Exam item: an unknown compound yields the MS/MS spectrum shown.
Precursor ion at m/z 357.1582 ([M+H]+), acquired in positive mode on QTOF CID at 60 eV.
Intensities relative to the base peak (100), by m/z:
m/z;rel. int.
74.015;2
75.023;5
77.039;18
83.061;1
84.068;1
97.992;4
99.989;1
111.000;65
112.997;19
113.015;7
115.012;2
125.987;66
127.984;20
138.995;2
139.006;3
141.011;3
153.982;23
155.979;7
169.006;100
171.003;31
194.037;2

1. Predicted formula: C17H25ClN2O4
2. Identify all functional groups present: amide, methoxy, tertiary amine, benzene ring, piperazine, aryl chloride
3. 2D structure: COCC(COC)N1CCN(C(=O)c2cc(Cl)ccc2OC)CC1
4. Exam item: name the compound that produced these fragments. 1-(5-chloro-2-methoxybenzoyl)-4-(1,3-dimethoxypropan-2-yl)piperazine
